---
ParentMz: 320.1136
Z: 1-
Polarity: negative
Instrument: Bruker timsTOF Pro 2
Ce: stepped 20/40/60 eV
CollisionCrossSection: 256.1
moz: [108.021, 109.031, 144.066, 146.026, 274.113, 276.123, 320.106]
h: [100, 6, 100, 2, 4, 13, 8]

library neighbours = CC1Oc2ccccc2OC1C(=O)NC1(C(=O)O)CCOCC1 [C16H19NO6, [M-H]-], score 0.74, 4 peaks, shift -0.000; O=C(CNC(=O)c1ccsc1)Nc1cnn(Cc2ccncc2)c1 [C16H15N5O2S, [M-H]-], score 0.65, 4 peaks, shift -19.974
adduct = [M-H]-
formula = C16H19NO6
smiles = CC1Oc2ccccc2OC1C(=O)N1CCOCC1CC(=O)O
